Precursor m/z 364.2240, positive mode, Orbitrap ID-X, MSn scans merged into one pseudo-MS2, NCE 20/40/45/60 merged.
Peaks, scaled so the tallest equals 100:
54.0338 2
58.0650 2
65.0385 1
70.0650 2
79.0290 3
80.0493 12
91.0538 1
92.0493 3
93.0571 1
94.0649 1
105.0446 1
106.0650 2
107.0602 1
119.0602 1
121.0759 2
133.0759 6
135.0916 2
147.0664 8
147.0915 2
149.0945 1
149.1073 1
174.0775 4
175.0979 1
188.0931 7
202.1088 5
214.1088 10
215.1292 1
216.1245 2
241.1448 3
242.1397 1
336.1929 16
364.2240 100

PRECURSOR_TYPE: [M+H]+
What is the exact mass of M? 363.2171
Best-matching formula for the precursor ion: C20H26N7+
Which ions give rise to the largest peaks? 336.1929 C18H22N7+, 214.1088 C11H12N5+, 188.0931 C9H10N5+, 147.0664 C7H7N4+, 80.0493 C5H6N+
The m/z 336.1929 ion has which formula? C18H22N7+
Which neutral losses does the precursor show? C2H4 (ethylene) to 336.1929
Formula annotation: C20H25N7
What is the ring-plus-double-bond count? 12
Substructures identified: tertiary amine; pyridine
Propose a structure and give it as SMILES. c1cc(CN2CCCN(c3ccc4nnc(C5CCC5)n4n3)CC2)ccn1
